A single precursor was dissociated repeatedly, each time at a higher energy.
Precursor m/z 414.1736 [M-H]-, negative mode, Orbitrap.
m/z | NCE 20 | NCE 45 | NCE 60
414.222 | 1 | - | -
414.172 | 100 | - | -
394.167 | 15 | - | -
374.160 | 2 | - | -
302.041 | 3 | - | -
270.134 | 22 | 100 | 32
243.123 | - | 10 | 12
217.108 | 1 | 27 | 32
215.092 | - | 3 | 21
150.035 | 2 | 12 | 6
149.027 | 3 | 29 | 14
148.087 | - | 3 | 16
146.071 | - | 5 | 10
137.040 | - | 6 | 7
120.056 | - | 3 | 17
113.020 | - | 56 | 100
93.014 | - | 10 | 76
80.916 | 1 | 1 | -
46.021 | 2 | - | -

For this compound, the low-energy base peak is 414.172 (C21H22F2N5O2-) and the high-energy base peak is 113.020 (C6H3F2-).
Fragments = 394.167 C21H21FN5O2-, 270.134 C14H16N5O-, 243.123 C13H15N4O-, 217.108 C11H13N4O-, 215.092 C11H11N4O-, 148.087 C8H10N3-, 146.071 C8H8N3-, 113.020 C6H3F2-
Formula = C21H23F2N5O2
Smiles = Cc1nn(-c2nc(=O)c(C)c(C)[nH]2)c(C)c1CCC(=O)NCc1c(F)cccc1F
